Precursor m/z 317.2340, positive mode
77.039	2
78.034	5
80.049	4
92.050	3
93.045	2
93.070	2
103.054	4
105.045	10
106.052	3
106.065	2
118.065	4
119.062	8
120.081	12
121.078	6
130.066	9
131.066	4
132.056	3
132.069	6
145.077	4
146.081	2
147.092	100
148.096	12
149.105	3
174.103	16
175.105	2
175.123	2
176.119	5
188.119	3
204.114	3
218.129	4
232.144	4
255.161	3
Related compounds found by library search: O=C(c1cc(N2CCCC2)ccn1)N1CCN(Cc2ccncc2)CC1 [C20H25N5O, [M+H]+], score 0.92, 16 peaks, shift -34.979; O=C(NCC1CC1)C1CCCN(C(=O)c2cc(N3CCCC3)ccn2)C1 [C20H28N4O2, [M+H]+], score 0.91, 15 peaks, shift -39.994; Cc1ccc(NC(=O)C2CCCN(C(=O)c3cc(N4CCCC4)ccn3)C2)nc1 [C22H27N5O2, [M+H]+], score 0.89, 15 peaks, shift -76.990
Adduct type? [M+H]+
exact_mass_neutral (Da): 316.2263
Which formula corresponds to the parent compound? C18H28N4O
So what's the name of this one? 4-methyl-2-(propan-2-yl)-1-[4-(pyrrolidin-1-yl)pyridine-2-carbonyl]piperazine
Can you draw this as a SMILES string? CC(C)C1CN(C)CCN1C(=O)c1cc(N2CCCC2)ccn1
Instrument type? Bruker timsTOF Pro 2
CE: 60 eV
CCS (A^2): 181.3
